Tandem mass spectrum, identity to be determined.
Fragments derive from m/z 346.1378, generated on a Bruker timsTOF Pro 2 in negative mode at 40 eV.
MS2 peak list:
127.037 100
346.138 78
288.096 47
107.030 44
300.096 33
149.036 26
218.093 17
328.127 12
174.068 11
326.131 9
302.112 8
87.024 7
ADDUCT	[M-H]-
NEUTRAL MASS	347.1445
PRECURSOR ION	C18H18F2N3O2-
FRAGMENTS	300.096 C16H12F2N3O-; 288.096 C15H12F2N3O-; 218.093 C11H12N3O2-; 127.037 C7H5F2-; 107.030 C7H4F-
FORMULA	C18H19F2N3O2
RDBE	10
GROUPS	amide; aniline nitrogen; benzene ring; pyridine; morpholine
SMILES	C1COCCN1c1ccc(NC(=O)c2cccc(C(F)F)c2)c(C)n1
NAME	3-(difluoromethyl)-N-[2-methyl-6-(morpholin-4-yl)pyridin-3-yl]benzamide
